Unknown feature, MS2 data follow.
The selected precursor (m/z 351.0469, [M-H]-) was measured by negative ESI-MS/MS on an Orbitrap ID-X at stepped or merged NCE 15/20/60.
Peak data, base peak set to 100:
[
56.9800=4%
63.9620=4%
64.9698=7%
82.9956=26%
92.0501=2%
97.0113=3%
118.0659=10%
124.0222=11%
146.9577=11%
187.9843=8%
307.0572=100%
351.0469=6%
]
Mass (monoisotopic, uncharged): 352.0551. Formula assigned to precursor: C15H15N2O4S2-. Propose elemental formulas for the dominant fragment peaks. 307.0572 C14H15N2O2S2-; 146.9577 C4H3O2S2-; 82.9956 C4H3S-. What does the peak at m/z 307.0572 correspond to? C14H15N2O2S2-. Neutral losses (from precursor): CO2 (carbon dioxide) to 307.0572. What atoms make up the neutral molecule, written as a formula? C15H16N2O4S2. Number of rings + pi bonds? 9. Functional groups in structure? carboxylic acid; aniline nitrogen; sulfonamide; benzene ring; piperazine; thiophene. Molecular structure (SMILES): C1CN(c2ccccc2)CCN1S(=O)(=O)c1csc(C(=O)O)c1.
